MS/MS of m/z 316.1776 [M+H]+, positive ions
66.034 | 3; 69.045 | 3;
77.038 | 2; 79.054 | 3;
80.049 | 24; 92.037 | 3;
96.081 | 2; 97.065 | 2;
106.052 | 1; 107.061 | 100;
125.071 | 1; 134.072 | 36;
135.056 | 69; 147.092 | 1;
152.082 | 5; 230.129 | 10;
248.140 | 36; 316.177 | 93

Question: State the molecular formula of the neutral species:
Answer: C16H21N5O2
Question: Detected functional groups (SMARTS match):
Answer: amide, alcohol, pyridine, imidazole
Question: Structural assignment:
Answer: CNc1ccc(C(=O)NC2CC(Cn3ccnc3)CC2O)nc1
Question: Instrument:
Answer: Bruker timsTOF Pro 2
Question: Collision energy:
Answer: 20/40/60 eV combined
Question: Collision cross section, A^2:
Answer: 180.8
